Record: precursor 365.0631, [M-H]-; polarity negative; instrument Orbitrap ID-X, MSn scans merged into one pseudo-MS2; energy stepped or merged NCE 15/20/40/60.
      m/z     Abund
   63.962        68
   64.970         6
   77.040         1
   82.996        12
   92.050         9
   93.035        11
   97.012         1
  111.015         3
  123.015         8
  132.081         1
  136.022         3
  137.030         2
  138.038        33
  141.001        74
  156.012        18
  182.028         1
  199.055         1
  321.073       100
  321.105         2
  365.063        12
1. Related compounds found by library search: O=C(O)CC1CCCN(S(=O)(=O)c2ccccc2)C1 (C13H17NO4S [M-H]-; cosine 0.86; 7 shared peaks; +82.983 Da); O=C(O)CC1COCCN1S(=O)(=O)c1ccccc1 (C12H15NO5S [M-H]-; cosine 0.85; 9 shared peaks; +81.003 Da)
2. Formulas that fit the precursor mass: C14H20FO6PS (+0.4 ppm), C9H13ClF2N10S (+0.5 ppm), C16H18N2O4S2 (-1.2 ppm); 79 CHNOPSFCl formulas within 5 ppm
3. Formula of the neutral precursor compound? C16H18N2O4S2
4. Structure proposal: O=C(O)c1sccc1CN1CCN(S(=O)(=O)c2ccccc2)CC1
